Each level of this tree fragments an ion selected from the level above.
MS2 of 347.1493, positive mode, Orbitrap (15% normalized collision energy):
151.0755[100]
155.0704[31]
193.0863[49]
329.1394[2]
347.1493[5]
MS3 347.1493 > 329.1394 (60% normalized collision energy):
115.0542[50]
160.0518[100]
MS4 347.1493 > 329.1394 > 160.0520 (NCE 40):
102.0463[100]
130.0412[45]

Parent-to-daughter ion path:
C19H23O6+ -(H2O)-> C19H21O5+ -(C9H13O3)-> C10H8O2+
adduct	[M+H]+
formula	C19H22O6
np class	Shikimates and Phenylpropanoids; Flavonoids; Chalcones
smiles	COc1cc(O)c(C(=O)CCc2ccc(OC)c(OC)c2)c(OC)c1
name	3-(3,4-dimethoxyphenyl)-1-(2-hydroxy-4,6-dimethoxyphenyl)propan-1-one
